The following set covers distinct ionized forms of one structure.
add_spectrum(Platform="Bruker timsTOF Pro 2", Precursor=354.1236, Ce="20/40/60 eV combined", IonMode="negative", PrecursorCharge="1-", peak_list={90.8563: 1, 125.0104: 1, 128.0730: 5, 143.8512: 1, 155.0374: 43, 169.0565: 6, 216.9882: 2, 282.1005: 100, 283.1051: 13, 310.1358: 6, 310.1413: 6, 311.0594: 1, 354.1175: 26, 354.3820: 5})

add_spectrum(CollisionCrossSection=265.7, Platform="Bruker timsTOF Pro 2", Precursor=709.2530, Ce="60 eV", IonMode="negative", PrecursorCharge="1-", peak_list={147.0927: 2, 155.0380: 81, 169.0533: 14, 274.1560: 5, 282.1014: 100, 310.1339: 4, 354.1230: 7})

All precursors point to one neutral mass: 355.1309 from 354.1236 as [M-H]-; 355.1301 from 709.2530 as [2M-H]-.
- Molecular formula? C16H22ClN3O4
- Give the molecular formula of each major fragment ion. from the [2M-H]- precursor, 354.1230 C16H21ClN3O4-; 282.1014 C13H17ClN3O2-; 274.1560 C15H20N3O2-; 155.0380 C7H8ClN2-
- Which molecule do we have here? 3-{1-[5-chloro-2-(propan-2-yl)pyrimidin-4-yl]-N-(oxan-4-yl)formamido}propanoic acid
- Connectivity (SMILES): CC(C)c1ncc(Cl)c(C(=O)N(CCC(=O)O)C2CCOCC2)n1
